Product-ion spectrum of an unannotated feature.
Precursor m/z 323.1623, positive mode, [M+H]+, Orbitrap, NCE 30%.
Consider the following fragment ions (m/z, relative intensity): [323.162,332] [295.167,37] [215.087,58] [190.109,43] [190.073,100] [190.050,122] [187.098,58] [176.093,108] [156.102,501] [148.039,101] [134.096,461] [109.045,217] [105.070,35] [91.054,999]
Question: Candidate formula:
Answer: C17H18N6O
Question: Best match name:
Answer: 1-benzyl-4-{1-methyl-1H-pyrazolo[3,4-d]pyrimidin-4-yl}piperazin-2-one
Question: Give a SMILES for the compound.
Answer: Cn1ncc2c(N3CCN(Cc4ccccc4)C(=O)C3)ncnc21
